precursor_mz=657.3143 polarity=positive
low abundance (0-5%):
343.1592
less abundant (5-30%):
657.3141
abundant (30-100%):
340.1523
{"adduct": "[2M+Na]+", "formula": "C18H23NO4", "precursor_ion": "C36H46N2NaO8+", "instrument": "Bruker timsTOF Pro 2", "collision_energy": "20 eV", "ccs": "251.6"}
